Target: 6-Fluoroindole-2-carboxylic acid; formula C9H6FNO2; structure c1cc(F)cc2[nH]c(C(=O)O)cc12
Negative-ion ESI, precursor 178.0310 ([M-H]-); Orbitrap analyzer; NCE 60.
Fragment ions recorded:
- Medium [5–30 %]: 64.019
- Tall [> 30 %]: 114.035 134.041
